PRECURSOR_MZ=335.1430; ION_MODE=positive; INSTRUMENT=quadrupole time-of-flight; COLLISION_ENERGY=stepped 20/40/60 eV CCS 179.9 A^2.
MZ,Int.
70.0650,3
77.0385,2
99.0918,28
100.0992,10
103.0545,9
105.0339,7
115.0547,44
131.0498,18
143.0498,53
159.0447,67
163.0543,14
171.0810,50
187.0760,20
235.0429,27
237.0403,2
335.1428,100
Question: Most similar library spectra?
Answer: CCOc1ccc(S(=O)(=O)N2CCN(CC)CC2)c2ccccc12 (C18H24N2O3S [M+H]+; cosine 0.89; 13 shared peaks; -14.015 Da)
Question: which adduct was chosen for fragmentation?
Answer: [M+H]+
Question: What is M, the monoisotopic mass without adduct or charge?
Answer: 334.1351
Question: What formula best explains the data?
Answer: C17H22N2O3S
Question: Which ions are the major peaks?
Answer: 235.0429 C12H11O3S+, 171.0810 C12H11O+, 143.0498 C10H7O+, 115.0547 C9H7+, 100.0992 C5H12N2+, 99.0918 C5H11N2+
Question: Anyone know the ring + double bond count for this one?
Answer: 8
Question: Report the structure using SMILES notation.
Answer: CN1CCN(S(=O)(=O)c2ccc(OCC)c3ccccc23)CC1
